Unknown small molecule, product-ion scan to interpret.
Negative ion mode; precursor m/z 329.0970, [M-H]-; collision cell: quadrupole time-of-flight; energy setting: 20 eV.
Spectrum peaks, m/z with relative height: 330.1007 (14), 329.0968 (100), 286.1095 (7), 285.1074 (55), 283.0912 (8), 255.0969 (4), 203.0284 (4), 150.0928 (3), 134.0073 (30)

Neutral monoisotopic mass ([M-H]-): 329.0970 + 1.0073 = 330.1043 Da
72 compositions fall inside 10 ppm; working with C17H18N2O3S (+1.4 ppm; RDBE 10).
Top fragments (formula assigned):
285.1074 C16H17N2OS-, loss of carbon dioxide (CO2)
283.0912 C16H15N2OS-, loss of formic acid (or H2O + CO) (CH2O2)
255.0969 C15H15N2S-, loss of C2H2O3
203.0284 C10H7N2OS-, loss of C7H10O2
134.0073 C7H4NS-, loss of C10H13NO3
Pieces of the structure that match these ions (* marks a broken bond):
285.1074 *C1CC2CCCCC2N1C(=O)c1ccc2ncsc2c1
283.0912 *C1CC2CCCCC2N1C(=O)c1ccc2ncsc2c1
134.0073 *c1ccc2ncsc2c1
Spectrum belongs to 1-(1,3-benzothiazole-6-carbonyl)-octahydro-1H-indole-2-carboxylic acid (C17H18N2O3S); structure given as O=C(O)C1CC2CCCCC2N1C(=O)c1ccc2ncsc2c1.
